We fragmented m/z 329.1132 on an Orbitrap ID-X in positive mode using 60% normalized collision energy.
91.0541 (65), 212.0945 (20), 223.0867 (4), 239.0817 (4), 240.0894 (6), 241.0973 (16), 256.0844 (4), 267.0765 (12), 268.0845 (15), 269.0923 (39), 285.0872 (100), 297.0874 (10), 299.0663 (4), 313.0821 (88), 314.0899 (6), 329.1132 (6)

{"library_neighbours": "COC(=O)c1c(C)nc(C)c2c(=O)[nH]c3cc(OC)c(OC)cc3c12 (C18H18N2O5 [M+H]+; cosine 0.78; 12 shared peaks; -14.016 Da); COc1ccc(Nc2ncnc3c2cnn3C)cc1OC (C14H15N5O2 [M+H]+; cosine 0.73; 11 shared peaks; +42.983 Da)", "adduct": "[M+H]+", "candidate_formulas": "C17H16N2O5 (0.0 ppm), C9H18ClFN6O4 (-0.9 ppm), C12H25ClN2O2S2 (+4.0 ppm), C18H17FN2OS (+4.1 ppm), C20H15F3O (-4.8 ppm); 34 CHNOPSFCl formulas within 5 ppm", "formula": "C17H16N2O5", "fragments": "313.0821 C16H13N2O5+; 297.0874 C16H13N2O4+; 285.0872 C15H13N2O4+; 269.0923 C15H13N2O3+; 268.0845 C15H12N2O3+; 267.0765 C15H11N2O3+; 241.0973 C14H13N2O2+; 240.0894 C14H12N2O2+", "neutral_losses": "CH4O (methanol) to 297.0874", "groups": "carboxylic acid, methoxy, benzene ring, pyridine", "smiles": "COc1cc2nc(O)c3c(C)nc(C)c(C(=O)O)c3c2cc1OC"}
